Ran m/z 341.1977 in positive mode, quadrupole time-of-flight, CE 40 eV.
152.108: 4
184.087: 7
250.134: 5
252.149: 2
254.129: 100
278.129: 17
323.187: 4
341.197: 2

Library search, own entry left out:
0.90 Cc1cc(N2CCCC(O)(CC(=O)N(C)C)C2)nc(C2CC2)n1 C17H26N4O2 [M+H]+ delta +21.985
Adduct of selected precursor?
[M+H]+
Candidate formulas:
C19H24N4O2 (+1.5 ppm), C11H28N6O4S (+3.4 ppm), C15H30ClFN2O3 (-7.3 ppm), C7H21F5N10 (+9.8 ppm); 39 CHNOPSFCl formulas within 10 ppm
From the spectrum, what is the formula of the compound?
C19H24N4O2
Give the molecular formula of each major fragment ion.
278.129 C17H16N3O+, 254.129 C15H16N3O+, 184.087 C11H10N3+
What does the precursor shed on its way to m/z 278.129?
C2H9NO
Give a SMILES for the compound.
CN(C)C(=O)CC1(O)CCCN(c2ccnc(-c3ccccc3)n2)C1
Putative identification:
2-[3-hydroxy-1-(2-phenylpyrimidin-4-yl)piperidin-3-yl]-N,N-dimethylacetamide
